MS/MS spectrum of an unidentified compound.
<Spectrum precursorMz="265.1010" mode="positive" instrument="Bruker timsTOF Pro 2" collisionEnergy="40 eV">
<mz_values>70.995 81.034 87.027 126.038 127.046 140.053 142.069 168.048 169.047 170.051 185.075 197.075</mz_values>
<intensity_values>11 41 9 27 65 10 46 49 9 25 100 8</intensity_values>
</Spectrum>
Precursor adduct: [M+H]+. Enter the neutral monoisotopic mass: 264.0932. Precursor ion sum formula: C13H17N2O2S+. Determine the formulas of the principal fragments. 185.075 C8H13N2OS+, 168.048 C8H10NOS+, 142.069 C7H12NS+, 127.046 C6H9NS+, 81.034 C5H5O+. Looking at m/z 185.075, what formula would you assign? C8H13N2OS+. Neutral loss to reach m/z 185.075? C5H4O. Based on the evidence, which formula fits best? C13H16N2O2S. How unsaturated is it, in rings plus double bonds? 7. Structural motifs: amide; furan; thiazole. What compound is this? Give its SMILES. Cc1nc(C(C)C)sc1C(=O)NCc1ccco1. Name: N-[(furan-2-yl)methyl]-4-methyl-2-(propan-2-yl)-1,3-thiazole-5-carboxamide.
